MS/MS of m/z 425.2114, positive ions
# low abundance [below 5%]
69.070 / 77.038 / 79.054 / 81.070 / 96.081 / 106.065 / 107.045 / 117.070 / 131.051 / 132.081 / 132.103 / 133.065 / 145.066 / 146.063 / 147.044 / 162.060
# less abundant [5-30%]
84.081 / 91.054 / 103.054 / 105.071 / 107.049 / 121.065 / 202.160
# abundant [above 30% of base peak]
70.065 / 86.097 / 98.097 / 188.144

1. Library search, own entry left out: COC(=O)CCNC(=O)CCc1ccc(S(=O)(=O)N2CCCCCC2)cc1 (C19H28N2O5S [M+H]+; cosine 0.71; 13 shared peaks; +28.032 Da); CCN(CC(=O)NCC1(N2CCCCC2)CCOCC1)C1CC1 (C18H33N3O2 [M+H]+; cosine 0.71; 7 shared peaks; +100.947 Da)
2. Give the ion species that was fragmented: [M+H]+
3. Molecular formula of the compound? C21H32N2O5S
4. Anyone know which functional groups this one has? carboxylic acid, amide, sulfonamide, benzene ring
5. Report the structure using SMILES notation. CC(C)CC(NC(=O)CCc1ccc(S(=O)(=O)N2CCCCCC2)cc1)C(=O)O
6. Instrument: Bruker timsTOF Pro 2
7. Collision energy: 60 eV
8. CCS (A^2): 194.5
